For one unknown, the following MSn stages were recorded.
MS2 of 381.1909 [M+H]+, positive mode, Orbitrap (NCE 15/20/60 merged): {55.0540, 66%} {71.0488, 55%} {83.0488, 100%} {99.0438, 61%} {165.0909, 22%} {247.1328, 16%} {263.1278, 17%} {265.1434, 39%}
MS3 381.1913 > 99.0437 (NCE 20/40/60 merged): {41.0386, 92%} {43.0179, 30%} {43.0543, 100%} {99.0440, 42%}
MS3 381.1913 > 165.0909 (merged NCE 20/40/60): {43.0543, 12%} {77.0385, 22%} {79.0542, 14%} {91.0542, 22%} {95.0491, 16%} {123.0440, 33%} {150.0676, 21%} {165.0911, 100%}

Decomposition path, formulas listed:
C20H29O7+ -(C15H22O5)-> C5H7O2+
C20H29O7+ -(C10H16O5)-> C10H13O2+
What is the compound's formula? C20H28O7. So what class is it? Prenol lipids / Monoterpenoids. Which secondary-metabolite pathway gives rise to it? Terpenoids; Sesquiterpenoids; Germacrane sesquiterpenoids. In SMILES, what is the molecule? CC=C(C)C(=O)OC1C=C(CO)C(=O)C(OC(=O)C(C)=CCO)C1C(C)C.
